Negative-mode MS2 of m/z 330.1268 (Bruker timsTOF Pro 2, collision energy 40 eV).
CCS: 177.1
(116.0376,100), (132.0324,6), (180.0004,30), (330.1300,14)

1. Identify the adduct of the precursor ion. [M-H]-
2. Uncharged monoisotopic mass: 331.1354
3. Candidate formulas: C17H21N3O2S (-4.1 ppm), C15H15F2N7 (-4.9 ppm), C11H27Cl2N5S (-7.1 ppm); 56 CHNOPSFCl formulas within 10 ppm
4. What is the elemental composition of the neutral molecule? C17H21N3O2S
5. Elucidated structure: Cc1ncc(S(=O)(=O)N2CCCC3(CC=CCC3)C2)cc1C#N
